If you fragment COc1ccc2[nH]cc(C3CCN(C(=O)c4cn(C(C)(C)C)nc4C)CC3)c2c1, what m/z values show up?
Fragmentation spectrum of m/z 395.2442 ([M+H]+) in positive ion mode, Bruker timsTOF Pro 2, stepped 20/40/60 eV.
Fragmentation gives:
84.081: 3; 109.040: 100; 165.103: 46; 231.150: 6; 339.182: 5; 395.245: 20
CCS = 207.2
